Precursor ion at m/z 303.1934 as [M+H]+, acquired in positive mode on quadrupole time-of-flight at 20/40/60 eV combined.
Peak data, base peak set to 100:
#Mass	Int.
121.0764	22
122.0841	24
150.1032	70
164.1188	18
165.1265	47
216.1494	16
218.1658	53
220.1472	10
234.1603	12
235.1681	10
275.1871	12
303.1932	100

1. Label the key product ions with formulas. 218.1658 C13H20N3+, 150.1032 C8H12N3+, 122.0841 C7H10N2+
2. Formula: C15H22N6O
3. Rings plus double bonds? 8
4. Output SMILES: C1CCC(O)(Cn2ccnn2)CN1c1cc(C)nc(CC)n1
